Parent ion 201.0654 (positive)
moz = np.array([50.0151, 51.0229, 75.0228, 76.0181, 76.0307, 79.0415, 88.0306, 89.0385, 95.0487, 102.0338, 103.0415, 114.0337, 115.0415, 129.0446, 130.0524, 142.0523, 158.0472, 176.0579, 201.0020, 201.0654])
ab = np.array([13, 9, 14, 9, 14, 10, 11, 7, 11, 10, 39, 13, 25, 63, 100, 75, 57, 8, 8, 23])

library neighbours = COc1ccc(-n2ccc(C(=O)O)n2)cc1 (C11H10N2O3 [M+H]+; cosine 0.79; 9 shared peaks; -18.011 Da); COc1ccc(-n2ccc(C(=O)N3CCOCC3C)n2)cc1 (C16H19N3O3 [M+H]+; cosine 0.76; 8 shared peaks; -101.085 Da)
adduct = [M+H-H2O]+
candidate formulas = C8H14ClF3O (+0.7 ppm), C7H14F3O2P (+1.5 ppm), C11H10N2O3 (-2.1 ppm), C6H10F4N2O2 (+3.9 ppm); 6 CHNOPSFCl formulas within 5 ppm
formula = C11H10N2O3
fragments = 158.0472 C9H6N2O+, 142.0523 C9H6N2+, 130.0524 C8H6N2+, 129.0446 C8H5N2+, 75.0228 C6H3+
groups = carboxylic acid; methoxy; benzene ring; pyrazole
smiles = COc1cccc(-n2ccc(C(=O)O)n2)c1
instrument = Orbitrap ID-X, MSn scans merged into one pseudo-MS2
collision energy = NCE 20/40/45/60 merged
